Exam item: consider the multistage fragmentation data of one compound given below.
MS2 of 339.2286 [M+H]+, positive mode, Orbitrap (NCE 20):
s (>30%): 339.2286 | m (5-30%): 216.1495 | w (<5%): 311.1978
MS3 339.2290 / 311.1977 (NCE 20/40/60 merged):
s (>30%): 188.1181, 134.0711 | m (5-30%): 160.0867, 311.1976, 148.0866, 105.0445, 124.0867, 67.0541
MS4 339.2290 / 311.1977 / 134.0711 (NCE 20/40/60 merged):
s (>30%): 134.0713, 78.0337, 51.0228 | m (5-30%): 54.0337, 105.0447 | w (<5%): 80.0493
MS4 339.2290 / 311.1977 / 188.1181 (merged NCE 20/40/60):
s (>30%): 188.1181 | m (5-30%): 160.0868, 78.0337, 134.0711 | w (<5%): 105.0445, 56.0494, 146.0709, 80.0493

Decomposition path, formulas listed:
C19H27N6+, minus C2H4 gives C17H23N6+, minus C10H15N3 gives C7H8N3+
C19H27N6+, minus C2H4 gives C17H23N6+, minus C6H9N3 gives C11H14N3+
{"formula": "C19H26N6", "smiles": "Cc1cnc(N(C)C2CCCN(c3cc(C4CCC4)ncn3)C2)nc1"}
